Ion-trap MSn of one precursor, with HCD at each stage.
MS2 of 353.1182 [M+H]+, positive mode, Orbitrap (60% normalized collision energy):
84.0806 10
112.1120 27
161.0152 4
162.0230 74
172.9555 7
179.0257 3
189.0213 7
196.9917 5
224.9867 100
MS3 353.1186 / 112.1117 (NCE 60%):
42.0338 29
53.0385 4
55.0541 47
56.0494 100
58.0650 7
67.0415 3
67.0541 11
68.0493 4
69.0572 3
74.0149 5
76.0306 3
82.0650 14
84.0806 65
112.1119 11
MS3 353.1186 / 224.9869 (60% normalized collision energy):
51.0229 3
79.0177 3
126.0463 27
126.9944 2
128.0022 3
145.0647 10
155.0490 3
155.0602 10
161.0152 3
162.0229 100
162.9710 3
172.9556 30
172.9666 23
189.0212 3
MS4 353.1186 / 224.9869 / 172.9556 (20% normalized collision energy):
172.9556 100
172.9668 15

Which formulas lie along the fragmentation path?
C18H23Cl2N2O+, minus C11H9Cl2NO gives C7H14N+
C18H23Cl2N2O+, minus C7H16N2 gives C11H7Cl2O+, minus C4H4 gives C7H3Cl2O+
FORMULA: C18H22Cl2N2O
SMILES: CCN1CCCC1CNCc1ccc(-c2cc(Cl)ccc2Cl)o1
